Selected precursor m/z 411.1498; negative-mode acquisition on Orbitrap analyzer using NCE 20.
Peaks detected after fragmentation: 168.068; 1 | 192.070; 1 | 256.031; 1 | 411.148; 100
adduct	[M-H]-
formula	C21H24N4O3S
rdbe	12
smiles	CN(CC(=O)NC1CCCC1)S(=O)(=O)c1ccc2nc(-c3ccccc3)[nH]c2c1
name	N-CYCLOPENTYL-2-(N-METHYL2-PHENYL-1H-1,3-BENZODIAZOLE-5-SULFONAMIDO)ACETAMIDE
